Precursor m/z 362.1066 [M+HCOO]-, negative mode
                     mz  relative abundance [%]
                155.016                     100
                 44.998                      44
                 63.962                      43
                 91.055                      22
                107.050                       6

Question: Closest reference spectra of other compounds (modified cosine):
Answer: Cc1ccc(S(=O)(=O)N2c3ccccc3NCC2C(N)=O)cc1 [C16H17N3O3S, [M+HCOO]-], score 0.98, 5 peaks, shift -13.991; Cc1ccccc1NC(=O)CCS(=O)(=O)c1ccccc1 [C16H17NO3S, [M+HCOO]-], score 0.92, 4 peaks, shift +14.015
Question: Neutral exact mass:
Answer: 317.1086
Question: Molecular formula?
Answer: C17H19NO3S
Question: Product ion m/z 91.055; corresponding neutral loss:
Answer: C11H13NO5S
Question: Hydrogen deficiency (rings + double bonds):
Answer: 9
Question: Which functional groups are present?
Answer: amide; sulfone; benzene ring
Question: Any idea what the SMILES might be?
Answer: Cc1ccc(S(=O)(=O)CCCC(=O)Nc2ccccc2)cc1
Question: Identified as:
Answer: N-phenyl-4-tosylbutanamide
Question: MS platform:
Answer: Orbitrap ID-X
Question: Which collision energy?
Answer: NCE 60%
